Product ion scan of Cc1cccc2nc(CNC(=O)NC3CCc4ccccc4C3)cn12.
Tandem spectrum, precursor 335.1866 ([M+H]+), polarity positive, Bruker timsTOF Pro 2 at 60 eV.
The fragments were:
91.0548; 5 C7H7+
92.0501; 8
117.0452; 12 C7H5N2+
119.0609; 24 C7H7N2+
131.0860; 3 C10H11+
145.0766; 100 C9H9N2+
